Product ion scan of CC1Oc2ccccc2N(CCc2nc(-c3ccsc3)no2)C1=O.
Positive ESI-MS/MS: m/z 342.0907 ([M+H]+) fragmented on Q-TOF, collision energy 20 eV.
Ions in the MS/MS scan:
	179.028 <100>
	176.071 <87>
	218.082 <87>
	342.092 <28>
	148.077 <25>
	164.071 <24>
